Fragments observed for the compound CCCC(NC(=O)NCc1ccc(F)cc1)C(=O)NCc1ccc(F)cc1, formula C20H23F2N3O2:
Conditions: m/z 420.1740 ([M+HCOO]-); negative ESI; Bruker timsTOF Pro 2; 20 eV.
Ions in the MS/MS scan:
>30% | 223.1252 [C12H16FN2O-] 374.1697 [C20H22F2N3O2-]
5-30% | 249.1052
